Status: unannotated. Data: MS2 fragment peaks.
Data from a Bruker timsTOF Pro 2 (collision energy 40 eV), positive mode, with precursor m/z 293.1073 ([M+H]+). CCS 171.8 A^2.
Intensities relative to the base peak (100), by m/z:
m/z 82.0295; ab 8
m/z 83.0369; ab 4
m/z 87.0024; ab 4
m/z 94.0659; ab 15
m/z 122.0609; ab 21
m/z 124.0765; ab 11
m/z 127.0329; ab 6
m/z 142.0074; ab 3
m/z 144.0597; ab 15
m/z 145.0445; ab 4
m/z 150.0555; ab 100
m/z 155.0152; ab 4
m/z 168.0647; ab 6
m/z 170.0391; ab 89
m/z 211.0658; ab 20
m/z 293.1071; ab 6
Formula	C13H16N4O2S
Smiles	CC(C)c1nnc(NC(=O)c2coc(CC3CC3)n2)s1
